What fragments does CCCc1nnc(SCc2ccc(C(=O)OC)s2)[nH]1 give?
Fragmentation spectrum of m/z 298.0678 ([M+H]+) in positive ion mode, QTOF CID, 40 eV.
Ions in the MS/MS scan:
84.004 / 2 = C4H4S+; 97.012 / 6 = C5H5S+; 99.027 / 7 = C5H7S+; 111.998 / 6; 127.022 / 91 = C6H7OS+; 155.017 / 100 = C7H7O2S+; 180.081 / 25; 206.097 / 6
